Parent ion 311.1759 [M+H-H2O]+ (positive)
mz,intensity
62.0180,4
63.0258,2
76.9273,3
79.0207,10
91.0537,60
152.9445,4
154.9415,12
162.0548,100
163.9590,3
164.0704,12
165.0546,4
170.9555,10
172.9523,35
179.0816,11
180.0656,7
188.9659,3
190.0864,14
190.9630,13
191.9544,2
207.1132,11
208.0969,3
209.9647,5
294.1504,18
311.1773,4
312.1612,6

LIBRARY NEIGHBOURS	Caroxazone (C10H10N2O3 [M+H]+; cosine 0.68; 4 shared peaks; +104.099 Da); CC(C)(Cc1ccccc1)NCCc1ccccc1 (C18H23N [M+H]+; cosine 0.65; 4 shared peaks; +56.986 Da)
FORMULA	C19H24N2O3
FRAGMENTS	294.1504 C19H20NO2+; 190.0864 C11H12NO2+; 164.0704 C9H10NO2+; 162.0548 C9H8NO2+; 91.0537 C7H7+
DIAGNOSTIC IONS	91.0537 = benzyl/tropylium
SMILES	c1cccc(CCC(C)NCC(O)c2ccc(O)c(C(N)=O)c2)c1
NAME	labetalol
INSTRUMENT	Orbitrap ID-X
COLLISION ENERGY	30% (normalized)
